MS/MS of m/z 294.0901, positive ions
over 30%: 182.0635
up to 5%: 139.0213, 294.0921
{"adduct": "[M+H]+", "neutral_mass": "293.0834", "formula": "C13H15N3O3S", "smiles": "CCc1ccc(C(=O)NCCn2cnc(C(=O)O)c2)s1", "instrument": "Orbitrap ID-X", "collision_energy": "20% (normalized)"}
